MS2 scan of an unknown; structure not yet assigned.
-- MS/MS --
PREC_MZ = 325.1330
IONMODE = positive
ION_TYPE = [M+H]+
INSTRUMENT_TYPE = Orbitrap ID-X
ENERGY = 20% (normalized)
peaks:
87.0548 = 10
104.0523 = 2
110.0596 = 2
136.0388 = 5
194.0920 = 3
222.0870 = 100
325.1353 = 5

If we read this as [M+H]+, the neutral should be 325.1330 - 1.0073 = 324.1257 Da.
The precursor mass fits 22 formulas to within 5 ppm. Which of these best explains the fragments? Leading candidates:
C14H20N4O3S +0.3 ppm, 100%
C12H22F2N4S2 +1.0 ppm, 84%
C14H17F5N2O -1.2 ppm, 12%
C9H21ClN8OS +3.0 ppm, 100%
C9H15F3N8O2 -4.0 ppm, 16%
Result: C14H20N4O3S (+0.3 ppm, RDBE 7). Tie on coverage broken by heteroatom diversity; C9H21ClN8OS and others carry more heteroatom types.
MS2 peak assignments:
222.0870 C10H12N3O3+, loss of C4H9NS
136.0388 C7H6NO2+, loss of C7H15N3OS
87.0548 C3H7N2O+, loss of C11H14N2O2S
Bond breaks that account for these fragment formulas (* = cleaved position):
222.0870 *C(CNC(=O)N1CCNC1=O)c1ccco1
136.0388 *C(=O)NCC(*)c1ccco1
87.0548 *N1CCNC1=O
ID: c1(C(CNC(=O)N2CCNC2=O)N2CCSCC2)ccco1  FORMULA: C14H20N4O3S
Note: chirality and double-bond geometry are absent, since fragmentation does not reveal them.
